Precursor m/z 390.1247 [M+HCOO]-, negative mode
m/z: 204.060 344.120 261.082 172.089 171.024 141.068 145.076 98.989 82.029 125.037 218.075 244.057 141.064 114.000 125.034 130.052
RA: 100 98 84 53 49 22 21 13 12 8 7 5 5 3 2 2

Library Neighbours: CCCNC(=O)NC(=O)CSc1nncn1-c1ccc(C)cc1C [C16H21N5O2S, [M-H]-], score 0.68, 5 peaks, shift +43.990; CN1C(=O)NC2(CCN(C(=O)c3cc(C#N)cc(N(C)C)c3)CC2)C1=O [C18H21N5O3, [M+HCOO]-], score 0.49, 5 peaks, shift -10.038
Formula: C16H19N5O2S
Neutral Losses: CH2O2 (formic acid from the adduct) to 344.120
Rdbe: 10
Name: 2-{[4-(2-ethylphenyl)-4H-1,2,4-triazol-3-yl]sulfanyl}-N-(5-oxopyrrolidin-3-yl)acetamide
Smiles: c1cccc(CC)c1-n1cnnc1SCC(=O)NC1CNC(=O)C1
Instrument: Bruker timsTOF Pro 2
Collision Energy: 20/40/60 eV combined
Ccs: 186.6
